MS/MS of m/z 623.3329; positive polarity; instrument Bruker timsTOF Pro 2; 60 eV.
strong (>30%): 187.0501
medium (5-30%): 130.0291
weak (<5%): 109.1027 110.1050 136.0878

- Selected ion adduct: [2M+H]+
- Deduce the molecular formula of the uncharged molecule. C18H21N3O2
- Calculated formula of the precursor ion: C36H43N6O4+
- Connectivity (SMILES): Cc1noc(-c2ccccc2C(=O)NC2CC23CCCCC3)n1
